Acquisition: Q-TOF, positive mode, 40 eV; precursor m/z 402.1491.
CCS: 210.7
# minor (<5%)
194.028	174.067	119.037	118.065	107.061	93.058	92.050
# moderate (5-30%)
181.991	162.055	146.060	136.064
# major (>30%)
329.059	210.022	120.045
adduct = [M+H]+
candidate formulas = C20H23N3O4S (+2.2 ppm), C9H24Cl2F3N9O (-3.7 ppm), C20H24ClN5S (-5.7 ppm); 135 CHNOPSFCl formulas within 10 ppm
formula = C20H23N3O4S
fragments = 329.059 C16H13N2O4S+; 210.022 C9H8NO3S+; 146.060 C9H8NO+; 136.064 C7H8N2O+; 120.045 C7H6NO+
smiles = CC(C)(C)NC(=O)c1ccc(NS(=O)(=O)c2ccc3c(c2)CCC(=O)N3)cc1
